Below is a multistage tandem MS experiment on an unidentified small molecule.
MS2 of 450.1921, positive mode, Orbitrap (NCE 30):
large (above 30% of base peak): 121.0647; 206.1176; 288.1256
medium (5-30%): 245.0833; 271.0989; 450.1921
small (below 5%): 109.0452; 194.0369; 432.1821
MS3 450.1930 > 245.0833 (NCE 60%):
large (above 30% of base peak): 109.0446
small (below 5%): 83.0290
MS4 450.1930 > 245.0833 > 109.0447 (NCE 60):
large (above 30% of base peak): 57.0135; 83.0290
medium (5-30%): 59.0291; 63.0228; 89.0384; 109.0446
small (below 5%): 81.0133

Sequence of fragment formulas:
C24H25FN5O3+ -(C12H15NO2)-> C12H10FN4O+ -(C5H4N4O)-> C7H6F+
1. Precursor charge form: [M+H]+
2. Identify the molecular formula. C24H24FN5O3
3. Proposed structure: COc1ccc(CCC(=O)NCCn2ncc3c(=O)n(Cc4ccccc4F)cnc32)cc1
